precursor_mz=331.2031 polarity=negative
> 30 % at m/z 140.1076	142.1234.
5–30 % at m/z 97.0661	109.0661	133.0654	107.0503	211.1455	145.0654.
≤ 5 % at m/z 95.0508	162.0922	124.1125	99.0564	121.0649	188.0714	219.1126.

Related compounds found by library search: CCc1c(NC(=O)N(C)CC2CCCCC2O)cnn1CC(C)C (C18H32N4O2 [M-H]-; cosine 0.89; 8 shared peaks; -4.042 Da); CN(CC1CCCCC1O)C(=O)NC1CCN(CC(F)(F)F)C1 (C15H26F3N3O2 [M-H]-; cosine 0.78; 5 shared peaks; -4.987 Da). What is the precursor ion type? [M-H]-. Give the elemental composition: C19H28N2O3. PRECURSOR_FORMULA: C19H27N2O3-. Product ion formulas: 142.1234 C8H16NO-; 140.1076 C8H14NO-; 97.0661 C6H9O-. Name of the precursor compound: 3-[(2-hydroxycyclohexyl)methyl]-3-methyl-1-(8-methyl-3,4-dihydro-2H-1-benzopyran-3-yl)urea. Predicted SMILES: Cc1cccc2c1OCC(NC(=O)N(C)CC1CCCCC1O)C2. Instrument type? Bruker timsTOF Pro 2. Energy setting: 40 eV. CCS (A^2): 188.4.
